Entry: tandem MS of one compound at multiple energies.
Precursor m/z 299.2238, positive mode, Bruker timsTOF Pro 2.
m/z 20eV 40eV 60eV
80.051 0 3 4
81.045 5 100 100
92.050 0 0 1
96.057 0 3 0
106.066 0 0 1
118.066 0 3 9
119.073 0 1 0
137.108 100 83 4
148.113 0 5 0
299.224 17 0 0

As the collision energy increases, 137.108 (C8H13N2+) gives way to 81.045 (C4H5N2+) as the dominant ion.
Adduct	[M+H]+
Fragments	137.108 C8H13N2+, 81.045 C4H5N2+
Formula	C18H26N4
Smiles	c1ccncc1C1CC(C)CN1Cc1cnn(CC(C)C)c1
